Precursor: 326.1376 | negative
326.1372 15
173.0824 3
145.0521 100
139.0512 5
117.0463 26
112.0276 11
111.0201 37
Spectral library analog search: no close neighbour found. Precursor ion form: [M-H]-. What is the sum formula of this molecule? C15H17N7O2. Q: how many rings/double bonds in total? 11. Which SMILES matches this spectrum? Cc1noc(C(C)NC(=O)C(C)n2nnc(-c3ccccc3)n2)n1. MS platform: Bruker timsTOF Pro 2. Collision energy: 20 eV. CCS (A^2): 184.0.
